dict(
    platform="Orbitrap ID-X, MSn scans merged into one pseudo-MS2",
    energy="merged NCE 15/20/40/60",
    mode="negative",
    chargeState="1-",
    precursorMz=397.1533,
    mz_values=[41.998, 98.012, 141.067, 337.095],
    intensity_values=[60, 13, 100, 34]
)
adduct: [M-H]-
formula: C19H27ClN2O5
rdbe: 7
smiles: COC(=O)CC(NC(=O)C(NC(=O)OC(C)C)C(C)C)c1ccc(Cl)cc1
name: (S,S)-Valifenalate
